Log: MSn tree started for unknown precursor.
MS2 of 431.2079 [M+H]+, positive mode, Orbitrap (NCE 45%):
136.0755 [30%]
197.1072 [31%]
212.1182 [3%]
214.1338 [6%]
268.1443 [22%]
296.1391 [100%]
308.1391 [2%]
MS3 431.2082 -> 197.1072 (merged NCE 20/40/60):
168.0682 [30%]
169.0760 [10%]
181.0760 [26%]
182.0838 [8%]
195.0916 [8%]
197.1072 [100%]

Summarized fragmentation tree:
C25H27N4O3+ -(C12H14N2O3)-> C13H13N2+
Q: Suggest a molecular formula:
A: C25H26N4O3
Q: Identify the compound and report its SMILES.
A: COc1cccc(N2CC(C(=O)N3CCC(c4ccc5cccnc5n4)CC3)CC2=O)c1
